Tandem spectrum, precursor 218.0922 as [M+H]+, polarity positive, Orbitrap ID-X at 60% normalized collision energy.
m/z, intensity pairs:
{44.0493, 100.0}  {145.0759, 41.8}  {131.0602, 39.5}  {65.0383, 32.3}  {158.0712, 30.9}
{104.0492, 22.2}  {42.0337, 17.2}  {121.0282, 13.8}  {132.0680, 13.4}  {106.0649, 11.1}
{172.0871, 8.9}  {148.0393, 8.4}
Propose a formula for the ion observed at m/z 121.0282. C7H5O2+. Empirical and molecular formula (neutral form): C11H11N3O2. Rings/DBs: 8. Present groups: carboxylic acid; aniline nitrogen; benzene ring; pyrazole. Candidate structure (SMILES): Cn1cc(Nc2cccc(C(=O)O)c2)cn1. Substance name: 3-[(1-methyl-1H-pyrazol-4-yl)amino]benzoic acid.
